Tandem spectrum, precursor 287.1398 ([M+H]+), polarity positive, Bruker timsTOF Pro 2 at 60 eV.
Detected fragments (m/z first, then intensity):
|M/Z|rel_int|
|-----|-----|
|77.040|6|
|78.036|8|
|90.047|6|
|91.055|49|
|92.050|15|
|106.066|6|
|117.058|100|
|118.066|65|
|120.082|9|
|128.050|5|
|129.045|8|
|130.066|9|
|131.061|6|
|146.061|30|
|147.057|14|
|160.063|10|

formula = C16H18N2O3
groups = carboxylic acid, amide, pyridine, piperidine
name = rac-(1R,6S,7S)-3-(2-cyclopropylpyridine-3-carbonyl)-3-azabicyclo[4.1.0]heptane-7-carboxylic acid
smiles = O=C(O)C1C2CCN(C(=O)c3cccnc3C3CC3)CC21
